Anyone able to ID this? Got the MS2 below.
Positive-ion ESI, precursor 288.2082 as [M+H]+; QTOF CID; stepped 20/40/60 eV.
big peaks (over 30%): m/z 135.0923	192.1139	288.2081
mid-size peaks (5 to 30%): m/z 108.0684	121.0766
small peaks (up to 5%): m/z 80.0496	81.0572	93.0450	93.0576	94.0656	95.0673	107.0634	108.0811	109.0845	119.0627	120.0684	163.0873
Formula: C17H25N3O
Groups: amide; pyrazole
Smiles: c1c2c(nn1C)CCCC2C(=O)N1CC(C)(C)C1C1CC1
